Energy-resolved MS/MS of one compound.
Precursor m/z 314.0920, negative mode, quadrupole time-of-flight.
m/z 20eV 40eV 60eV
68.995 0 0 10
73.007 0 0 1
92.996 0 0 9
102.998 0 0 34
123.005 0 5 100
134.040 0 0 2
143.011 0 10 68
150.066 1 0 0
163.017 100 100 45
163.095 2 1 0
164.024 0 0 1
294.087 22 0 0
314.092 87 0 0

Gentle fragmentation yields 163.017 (C7H3F4-) as the main ion, while stronger fragmentation makes 123.005 (C7HF2-) the main ion.
Question: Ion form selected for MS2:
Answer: [M-H]-
Question: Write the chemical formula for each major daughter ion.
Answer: 294.087 C14H11F3N3O-, 163.017 C7H3F4-, 143.011 C7H2F3-, 123.005 C7HF2-
Question: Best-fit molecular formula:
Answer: C14H13F4N3O
Question: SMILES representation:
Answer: Cc1nn(C)c(NC(=O)c2ccc(F)cc2C(F)(F)F)c1C
